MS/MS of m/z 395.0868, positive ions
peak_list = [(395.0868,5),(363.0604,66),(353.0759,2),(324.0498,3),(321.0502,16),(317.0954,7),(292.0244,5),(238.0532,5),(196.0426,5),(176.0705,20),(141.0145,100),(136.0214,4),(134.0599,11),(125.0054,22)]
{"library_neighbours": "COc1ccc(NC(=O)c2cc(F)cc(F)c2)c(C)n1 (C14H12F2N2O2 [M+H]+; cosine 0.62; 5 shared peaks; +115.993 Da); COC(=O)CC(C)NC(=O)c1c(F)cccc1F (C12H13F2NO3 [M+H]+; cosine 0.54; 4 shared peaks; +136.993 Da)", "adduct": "[M+H]+", "formula": "C18H16F2N2O4S", "fragments": "363.0604 C17H13F2N2O3S+; 321.0502 C15H11F2N2O2S+; 238.0532 C11H12NO3S+; 141.0145 C7H3F2O+; 125.0054 C6H5OS+", "smiles": "COC(=O)c1c(NC(=O)c2c(F)cccc2F)sc2c1CCN(C(C)=O)C2", "instrument": "Orbitrap ID-X", "collision_energy": "merged NCE 20/30/60"}
